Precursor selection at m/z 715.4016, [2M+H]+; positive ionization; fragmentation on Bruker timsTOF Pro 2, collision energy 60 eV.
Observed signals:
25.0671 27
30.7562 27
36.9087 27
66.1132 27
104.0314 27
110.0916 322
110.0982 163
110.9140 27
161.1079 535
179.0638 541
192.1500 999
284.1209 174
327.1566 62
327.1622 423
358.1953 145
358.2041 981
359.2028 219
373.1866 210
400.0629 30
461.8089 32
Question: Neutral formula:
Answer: C19H24FN5O
Question: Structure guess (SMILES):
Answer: CN(CC1CCCN(C)C1c1cncn1C)c1nc2cc(F)ccc2o1
